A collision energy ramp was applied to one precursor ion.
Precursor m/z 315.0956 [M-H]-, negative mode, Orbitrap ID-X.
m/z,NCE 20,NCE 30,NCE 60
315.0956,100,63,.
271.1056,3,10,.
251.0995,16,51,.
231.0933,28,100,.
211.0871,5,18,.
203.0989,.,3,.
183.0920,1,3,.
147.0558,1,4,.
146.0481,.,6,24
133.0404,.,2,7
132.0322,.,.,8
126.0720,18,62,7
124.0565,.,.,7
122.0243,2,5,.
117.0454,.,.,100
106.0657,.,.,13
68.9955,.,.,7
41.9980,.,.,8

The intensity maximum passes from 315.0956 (C14H14F3N2O3-) at low energy to 117.0454 (C7H5N2-) at high energy.
Formula:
C14H15F3N2O3
Deduced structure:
CC1(C)C(C(F)(F)F)CCN1C(=O)c1ccnc(C(=O)O)c1
